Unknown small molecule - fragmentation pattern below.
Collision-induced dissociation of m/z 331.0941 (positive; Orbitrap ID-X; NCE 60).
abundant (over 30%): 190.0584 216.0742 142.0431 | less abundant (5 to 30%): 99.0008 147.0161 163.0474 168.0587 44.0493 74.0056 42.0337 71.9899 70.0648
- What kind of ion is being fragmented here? [M+H]+
- State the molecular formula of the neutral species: C12H13F3N6S
- Elucidated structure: Cc1nnc(N2CCN(c3cc(C(F)(F)F)ncn3)CC2)s1
